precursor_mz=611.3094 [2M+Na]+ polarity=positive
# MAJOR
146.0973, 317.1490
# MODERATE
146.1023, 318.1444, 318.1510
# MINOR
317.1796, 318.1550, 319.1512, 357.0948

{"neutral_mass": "294.1593", "formula": "C16H18N6", "rdbe": "11", "name": "1-methyl-N-{5-methyl-[1,2,4]triazolo[1,5-a]pyrimidin-7-yl}-1,2,3,4-tetrahydroquinolin-3-amine", "smiles": "Cc1cc(NC2Cc3ccccc3N(C)C2)n2ncnc2n1", "instrument": "Bruker timsTOF Pro 2", "collision_energy": "60 eV", "ccs": "272.1"}
